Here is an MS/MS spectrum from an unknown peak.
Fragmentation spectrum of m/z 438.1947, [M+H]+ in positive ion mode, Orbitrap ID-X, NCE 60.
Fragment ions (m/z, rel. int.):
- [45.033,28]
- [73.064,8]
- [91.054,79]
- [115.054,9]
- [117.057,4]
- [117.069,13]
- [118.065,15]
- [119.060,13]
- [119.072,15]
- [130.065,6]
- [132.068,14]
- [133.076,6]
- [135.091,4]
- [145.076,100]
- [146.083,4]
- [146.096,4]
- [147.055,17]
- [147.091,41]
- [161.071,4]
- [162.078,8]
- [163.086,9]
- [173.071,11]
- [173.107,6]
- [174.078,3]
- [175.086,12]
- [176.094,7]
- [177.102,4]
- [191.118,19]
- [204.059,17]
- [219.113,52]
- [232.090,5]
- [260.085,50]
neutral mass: 437.1885
precursor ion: C23H28N5O2S+
fragments: 219.113 C12H15N2O2+; 145.076 C9H9N2+; 91.054 C7H7+
diagnostic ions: 91.054 = benzyl/tropylium
formula: C23H27N5O2S
rdbe: 13
groups: amide; aniline nitrogen; thioether; benzene ring; morpholine
smiles: CCn1c(Cc2ccccc2)nnc1SCC(=O)Nc1ccccc1N1CCOCC1
name: 2-[(5-benzyl-4-ethyl-4H-1,2,4-triazol-3-yl)sulfanyl]-N-[2-(4-morpholinyl)phenyl]acetamide
